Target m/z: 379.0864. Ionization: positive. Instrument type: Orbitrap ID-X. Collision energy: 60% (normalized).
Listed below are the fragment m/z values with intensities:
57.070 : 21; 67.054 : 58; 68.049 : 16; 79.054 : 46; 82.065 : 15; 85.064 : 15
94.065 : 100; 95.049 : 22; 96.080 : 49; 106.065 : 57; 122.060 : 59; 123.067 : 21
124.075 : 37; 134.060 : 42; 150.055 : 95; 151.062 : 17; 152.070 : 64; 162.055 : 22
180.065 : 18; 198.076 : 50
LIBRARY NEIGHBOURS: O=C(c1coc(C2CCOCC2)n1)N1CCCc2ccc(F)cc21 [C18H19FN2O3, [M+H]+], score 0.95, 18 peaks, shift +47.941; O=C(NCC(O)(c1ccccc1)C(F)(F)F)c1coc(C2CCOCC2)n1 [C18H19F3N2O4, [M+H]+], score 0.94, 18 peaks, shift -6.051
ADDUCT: [M+H]+
NEUTRAL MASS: 378.0805
CANDIDATE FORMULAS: C19H20ClO4P (+0.9 ppm), C10H17ClF6N2O4 (+2.7 ppm), C18H19ClN2O3S (-3.6 ppm), C14H20ClF4O3P (+4.4 ppm), C18H18O7S (+4.8 ppm); 82 CHNOPSFCl formulas within 5 ppm
FORMULA: C18H19ClN2O3S
SMILES: O=C(c1coc(C2CCOCC2)n1)N1CCCSc2ccc(Cl)cc21
